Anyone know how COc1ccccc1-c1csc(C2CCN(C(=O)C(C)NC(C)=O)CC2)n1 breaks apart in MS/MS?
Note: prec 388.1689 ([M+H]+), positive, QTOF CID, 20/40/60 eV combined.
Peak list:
strong (>30%): 275.122
medium (5-30%): 388.170 258.096 192.049
weak (<5%): 204.049 165.031 180.048 242.064
